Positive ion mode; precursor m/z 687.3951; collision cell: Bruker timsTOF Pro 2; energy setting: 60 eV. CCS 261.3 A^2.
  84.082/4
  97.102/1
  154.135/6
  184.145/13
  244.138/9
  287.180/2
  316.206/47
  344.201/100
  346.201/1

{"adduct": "[2M+H]+", "formula": "C16H29N3O3S", "fragments": "244.138 C12H22NO2S+; 184.145 C9H18N3O+; 154.135 C8H16N3+; 84.082 C5H10N+", "diagnostic_ions": "84.082 = tetrahydropyridinium (piperidine type)", "smiles": "O=C1CNCCN1C1CCCN(S(=O)(=O)CC2CCCCC2)C1", "name": "1-(1-cyclohexylmethanesulfonylpiperidin-3-yl)piperazin-2-one"}
